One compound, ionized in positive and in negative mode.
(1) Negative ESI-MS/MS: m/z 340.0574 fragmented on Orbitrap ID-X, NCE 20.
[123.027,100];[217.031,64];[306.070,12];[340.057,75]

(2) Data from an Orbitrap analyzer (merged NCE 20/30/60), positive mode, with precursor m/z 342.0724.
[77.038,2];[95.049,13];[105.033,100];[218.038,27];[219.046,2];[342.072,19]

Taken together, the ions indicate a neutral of 341.0647 from 340.0574 as [M-H]-; 341.0651 from 342.0724 as [M+H]+.
Q: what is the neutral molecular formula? C17H15N3OS2
Assign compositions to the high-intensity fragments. from the [M+H]+ precursor, 218.038 C10H8N3OS+, 105.033 C7H5O+
Structure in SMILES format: Cc1ccc(SCc2nnc(NC(=O)c3ccccc3)s2)cc1
